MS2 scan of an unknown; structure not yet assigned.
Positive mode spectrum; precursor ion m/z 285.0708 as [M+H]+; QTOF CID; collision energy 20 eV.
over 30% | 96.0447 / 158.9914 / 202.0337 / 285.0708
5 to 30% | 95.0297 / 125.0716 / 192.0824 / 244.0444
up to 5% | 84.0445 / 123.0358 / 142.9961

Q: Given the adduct [M+H]+, what is the neutral mass? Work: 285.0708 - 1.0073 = 284.0635 Da.
Formula: C12H13FN2O3S, +1.5 ppm, RDBE 7 (one of 47 candidates at 10 ppm).
Diagnostic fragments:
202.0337 C8H9FNO2S+, loss of C4H5NO
158.9914 C6H4FO2S+, loss of C6H10N2O
96.0447 C5H6NO+, loss of C7H8FNO2S
95.0297 C6H4F+, loss of C6H10N2O3S
Substructures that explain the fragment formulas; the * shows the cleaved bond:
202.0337 *CN(C)S(=O)(=O)c1ccc(F)cc1
158.9914 *S(=O)(=O)c1ccc(F)cc1
96.0447 *Cc1cc(C)no1
95.0297 *c1ccc(F)cc1
The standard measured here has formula C12H13FN2O3S and structure Cc1cc(CN(C)S(=O)(=O)c2ccc(F)cc2)on1.
